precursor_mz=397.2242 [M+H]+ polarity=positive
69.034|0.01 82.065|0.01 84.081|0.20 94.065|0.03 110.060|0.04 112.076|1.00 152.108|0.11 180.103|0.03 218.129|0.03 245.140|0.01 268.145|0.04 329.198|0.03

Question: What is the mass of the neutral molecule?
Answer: 396.2161
Question: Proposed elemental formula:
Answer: C22H28N4O3
Question: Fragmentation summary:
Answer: 268.145 C16H18N3O+, 152.108 C9H14NO+, 112.076 C6H10NO+, 110.060 C6H8NO+, 84.081 C5H10N+
Question: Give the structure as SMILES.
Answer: CC(C)(C)c1nc(-c2ccc(NC(=O)C3CCN(C(=O)C4CC4)CC3)cc2)no1
Question: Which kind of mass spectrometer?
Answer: Bruker timsTOF Pro 2
Question: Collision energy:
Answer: 40 eV
Question: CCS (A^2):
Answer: 214.3
